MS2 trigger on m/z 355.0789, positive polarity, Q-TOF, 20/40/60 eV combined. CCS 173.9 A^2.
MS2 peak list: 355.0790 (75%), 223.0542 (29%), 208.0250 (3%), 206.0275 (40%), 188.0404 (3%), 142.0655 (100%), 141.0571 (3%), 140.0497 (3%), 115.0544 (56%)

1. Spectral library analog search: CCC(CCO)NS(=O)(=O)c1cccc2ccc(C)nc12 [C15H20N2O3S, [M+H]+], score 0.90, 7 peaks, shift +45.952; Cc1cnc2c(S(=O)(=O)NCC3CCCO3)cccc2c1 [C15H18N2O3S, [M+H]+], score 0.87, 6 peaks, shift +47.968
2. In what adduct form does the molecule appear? [M+H]+
3. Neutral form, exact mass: 354.0708
4. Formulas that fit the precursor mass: C10H13F3N6O3S (-1.6 ppm), C15H18N2O4S2 (+2.3 ppm), C10H16F2N6O2S2 (-7.9 ppm), C17H12FN4O2P (+9.7 ppm); 138 CHNOPSFCl formulas within 10 ppm
5. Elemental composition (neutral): C15H18N2O4S2
6. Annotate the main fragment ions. 223.0542 C10H11N2O2S+; 206.0275 C10H8NO2S+; 142.0655 C10H8N+
7. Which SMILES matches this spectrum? Cc1cnc2c(S(=O)(=O)NC3(C)CCS(=O)(=O)C3)cccc2c1
